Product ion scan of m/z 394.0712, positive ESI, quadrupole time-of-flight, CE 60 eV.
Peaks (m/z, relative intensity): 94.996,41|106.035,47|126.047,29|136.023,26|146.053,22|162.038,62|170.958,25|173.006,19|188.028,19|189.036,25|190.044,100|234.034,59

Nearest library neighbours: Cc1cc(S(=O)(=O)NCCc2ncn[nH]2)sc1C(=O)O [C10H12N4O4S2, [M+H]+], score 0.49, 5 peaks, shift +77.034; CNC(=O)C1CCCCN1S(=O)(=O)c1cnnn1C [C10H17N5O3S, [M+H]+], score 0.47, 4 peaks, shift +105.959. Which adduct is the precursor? [M+H]+. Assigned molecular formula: C14H17F2N3O4S2. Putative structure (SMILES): Cc1cc(S(=O)(=O)Nc2cn(CC(C)C)nc2C(F)F)sc1C(=O)O.
